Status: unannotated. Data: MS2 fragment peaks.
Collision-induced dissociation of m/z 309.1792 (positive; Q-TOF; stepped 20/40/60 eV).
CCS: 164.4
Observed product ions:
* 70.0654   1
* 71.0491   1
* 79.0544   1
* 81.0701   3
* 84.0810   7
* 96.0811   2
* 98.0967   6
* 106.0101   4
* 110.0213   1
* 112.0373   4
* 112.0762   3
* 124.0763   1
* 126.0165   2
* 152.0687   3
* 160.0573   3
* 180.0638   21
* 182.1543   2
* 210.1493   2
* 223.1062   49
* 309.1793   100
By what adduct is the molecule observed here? [M+H]+
Ion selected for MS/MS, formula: C14H24F3N2O2+
Annotate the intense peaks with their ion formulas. 223.1062 C9H14F3N2O+; 180.0638 C7H9F3NO+; 112.0373 C3H5F3N+; 98.0967 C6H12N+; 84.0810 C5H10N+
Going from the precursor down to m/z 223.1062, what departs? C5H10O
Fingerprint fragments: 84.0810 = tetrahydropyridinium (piperidine type)
Molecular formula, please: C14H23F3N2O2
RDBE: 3
Functional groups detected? amide; tertiary amine; piperidine; trifluoromethyl
Annotated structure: C1C(C(=O)NCC(F)(F)F)CCCN1CCC1CCCO1
